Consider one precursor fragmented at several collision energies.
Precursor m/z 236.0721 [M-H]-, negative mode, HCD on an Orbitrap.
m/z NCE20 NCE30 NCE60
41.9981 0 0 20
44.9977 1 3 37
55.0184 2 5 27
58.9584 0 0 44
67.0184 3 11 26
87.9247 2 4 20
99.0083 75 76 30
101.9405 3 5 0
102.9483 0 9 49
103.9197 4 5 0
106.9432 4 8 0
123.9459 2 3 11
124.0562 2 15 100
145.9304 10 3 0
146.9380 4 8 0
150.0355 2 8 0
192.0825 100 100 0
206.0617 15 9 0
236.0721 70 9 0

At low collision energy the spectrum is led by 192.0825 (C11H11FNO-); at high energy, 124.0562 (C7H7FN-) takes over.
FRAGMENTS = 206.0617 C11H9FNO2-; 192.0825 C11H11FNO-; 124.0562 C7H7FN-; 99.0083 C4H3O3-; 67.0184 C4H3O-; 55.0184 C3H3O-; 44.9977 CHO2-; 41.9981 CNO-
FORMULA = C12H12FNO3
SMILES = Cc1cc(N2CC(C(=O)O)CC2=O)ccc1F
NAME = 1-(4-fluoro-3-methylphenyl)-5-oxopyrrolidine-3-carboxylic acid
